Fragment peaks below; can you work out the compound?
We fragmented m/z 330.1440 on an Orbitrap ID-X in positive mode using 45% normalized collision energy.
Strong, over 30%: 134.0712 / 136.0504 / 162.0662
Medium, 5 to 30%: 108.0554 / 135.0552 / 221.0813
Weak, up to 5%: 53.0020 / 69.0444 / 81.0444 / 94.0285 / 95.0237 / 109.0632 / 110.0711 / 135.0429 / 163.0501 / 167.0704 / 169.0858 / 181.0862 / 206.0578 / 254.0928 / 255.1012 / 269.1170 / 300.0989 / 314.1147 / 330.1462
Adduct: [M+H]+
Neutral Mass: 329.1376
Precursor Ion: C17H20N3O4+
Fragments: 162.0662 C8H8N3O+; 136.0504 C6H6N3O+; 135.0552 C7H7N2O+; 134.0712 C7H8N3+; 108.0554 C5H6N3+
Formula: C17H19N3O4
Rdbe: 10
Smiles: COc1cc(C2CC(=O)c3cnc(N)nc3C2)cc(OC)c1OC
